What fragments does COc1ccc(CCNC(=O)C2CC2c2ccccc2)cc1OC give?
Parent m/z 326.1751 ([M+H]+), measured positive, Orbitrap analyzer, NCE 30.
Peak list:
+++ [>30%]: 145.0647 [C10H9O+], 165.0910 [C10H13O2+]
++ [5-30%]: 117.0698 [C9H9+], 182.1177 [C10H16NO2+]
+ [<5%]: 147.0664, 150.0674 [C9H10O2+]
